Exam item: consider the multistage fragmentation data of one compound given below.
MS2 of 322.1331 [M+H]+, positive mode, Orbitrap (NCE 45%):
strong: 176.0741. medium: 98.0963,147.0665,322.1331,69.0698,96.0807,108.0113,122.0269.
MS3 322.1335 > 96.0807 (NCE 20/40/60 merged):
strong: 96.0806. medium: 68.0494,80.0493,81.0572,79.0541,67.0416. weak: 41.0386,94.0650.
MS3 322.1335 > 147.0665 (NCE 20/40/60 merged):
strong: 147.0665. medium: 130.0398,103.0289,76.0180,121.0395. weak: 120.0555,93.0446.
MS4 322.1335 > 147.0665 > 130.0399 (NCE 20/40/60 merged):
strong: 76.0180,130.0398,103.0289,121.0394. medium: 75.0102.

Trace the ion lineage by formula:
C14H20N5O2S+ -(C8H10N4O2S)-> C6H10N+
C14H20N5O2S+ -(C7H13NO2S)-> C7H7N4+ -(H3N)-> C7H4N3+
{"formula": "C14H19N5O2S", "smiles": "CS(=O)(=O)N1CCC(CNc2ncnc3cnccc23)CC1"}
